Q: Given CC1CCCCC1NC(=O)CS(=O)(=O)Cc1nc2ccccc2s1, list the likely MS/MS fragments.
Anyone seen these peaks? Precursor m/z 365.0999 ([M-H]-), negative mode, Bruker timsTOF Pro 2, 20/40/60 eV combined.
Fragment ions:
ms2 = [(365.1000,71),(226.0000,30),(162.0383,89),(148.0226,100),(147.0148,3),(134.0072,53)]
Collision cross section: 182.8
